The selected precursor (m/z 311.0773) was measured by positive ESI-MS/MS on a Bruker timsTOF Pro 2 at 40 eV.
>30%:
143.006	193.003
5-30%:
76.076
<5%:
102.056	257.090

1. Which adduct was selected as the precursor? [M+H]+
2. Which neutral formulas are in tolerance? C12H14ClF3N2O2 (+1.4 ppm), C16H11FN4S (+3.8 ppm), C15H13ClF2N2O (+5.1 ppm), C6H17Cl2FN6O3 (-7.4 ppm); 65 CHNOPSFCl formulas within 10 ppm
3. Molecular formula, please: C12H14ClF3N2O2
4. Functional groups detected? alcohol, urea, benzene ring, trifluoromethyl, aryl chloride
5. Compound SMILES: CN(CCO)C(=O)NC(c1ccc(Cl)cc1)C(F)(F)F
